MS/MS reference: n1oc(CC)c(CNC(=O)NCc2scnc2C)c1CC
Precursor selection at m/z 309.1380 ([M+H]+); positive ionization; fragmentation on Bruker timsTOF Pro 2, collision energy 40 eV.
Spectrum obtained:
155.0280 100 C6H7N2OS+
112.0225 23 C5H6NS+
113.0300 13 C5H7NS+
100.0227 9 C4H6NS+
181.0980 6 C9H13N2O2+
110.0607 6 C6H8NO+
126.0922 5 C7H12NO+
82.0663 3 C5H8N+
138.0922 3 C8H12NO+
85.0119 2
110.0979 2 C7H12N+
CCS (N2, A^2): 169.5
